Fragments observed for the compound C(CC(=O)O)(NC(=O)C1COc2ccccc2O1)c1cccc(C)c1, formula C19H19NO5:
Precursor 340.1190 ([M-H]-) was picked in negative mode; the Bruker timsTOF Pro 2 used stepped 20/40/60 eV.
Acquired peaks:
# Dominant
108.0447, 109.0289 [C6H5O2-], 178.0514 [C9H8NO3-], 178.0878 [C10H12NO2-]
# Intermediate
117.0704 [C9H9-], 118.0294 [C7H4NO-], 134.0246 [C7H4NO2-], 135.0449 [C8H7O2-], 150.0554 [C8H8NO2-], 340.1188 [C19H18NO5-]
# Minor
107.0370, 161.0613 [C10H9O2-]
CCS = 191.8
